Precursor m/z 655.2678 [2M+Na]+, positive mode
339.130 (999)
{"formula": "C15H19F3N2O2", "instrument": "Bruker timsTOF Pro 2", "collision_energy": "20 eV", "ccs": "234.9"}
